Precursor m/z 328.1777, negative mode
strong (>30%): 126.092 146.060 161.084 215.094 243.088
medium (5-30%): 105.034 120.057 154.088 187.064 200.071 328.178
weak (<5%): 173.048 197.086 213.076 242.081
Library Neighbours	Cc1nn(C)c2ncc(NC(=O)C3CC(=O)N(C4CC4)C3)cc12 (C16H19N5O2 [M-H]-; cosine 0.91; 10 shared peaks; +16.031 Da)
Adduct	[M-H]-
Neutral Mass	329.1852
Formula	C17H23N5O2
Smiles	Cc1nn(C)c2ncc(NC(=O)C3CC(=O)N(CC(C)C)C3)cc12
Instrument	Bruker timsTOF Pro 2
Collision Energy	40 eV
Ccs	199.8
